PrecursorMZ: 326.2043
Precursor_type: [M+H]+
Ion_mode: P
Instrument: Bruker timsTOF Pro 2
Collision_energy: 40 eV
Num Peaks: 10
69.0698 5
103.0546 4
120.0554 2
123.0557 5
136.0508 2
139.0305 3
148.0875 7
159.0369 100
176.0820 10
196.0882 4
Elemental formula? C17H25F2N3O. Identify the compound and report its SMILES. CCC1CCC(N(C(=O)c2cnn(C)c2C(F)F)C2CC2)CC1.
